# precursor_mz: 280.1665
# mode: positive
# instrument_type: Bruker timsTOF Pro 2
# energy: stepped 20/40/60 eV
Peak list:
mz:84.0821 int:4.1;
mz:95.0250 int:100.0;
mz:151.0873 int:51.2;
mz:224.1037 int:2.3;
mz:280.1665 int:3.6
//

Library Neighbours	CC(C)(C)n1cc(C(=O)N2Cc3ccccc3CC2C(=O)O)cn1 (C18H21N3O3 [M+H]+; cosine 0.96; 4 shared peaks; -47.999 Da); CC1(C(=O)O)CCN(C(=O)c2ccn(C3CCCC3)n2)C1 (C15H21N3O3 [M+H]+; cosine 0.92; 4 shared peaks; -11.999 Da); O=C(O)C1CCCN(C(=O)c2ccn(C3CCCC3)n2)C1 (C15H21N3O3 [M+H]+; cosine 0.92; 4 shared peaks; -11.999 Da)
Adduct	[M+H]+
Neutral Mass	279.1583
Candidate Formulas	C11H22FN3O4 (-0.8 ppm), C12H26NO4P (-2.6 ppm), C14H21N3O3 (+3.3 ppm), C12H23F2N3S (+4.1 ppm), C14H21F4N (-6.4 ppm); 12 CHNOPSFCl formulas within 10 ppm
Formula	C14H21N3O3
Fragments	151.0873 C8H11N2O+; 95.0250 C4H3N2O+; 84.0821 C5H10N+
Smiles	CC(C)(C)n1cc(C(=O)N2CCCCC2C(=O)O)cn1
Name	(2R)-1-(1-tert-butyl-1H-pyrazole-4-carbonyl)piperidine-2-carboxylic acid
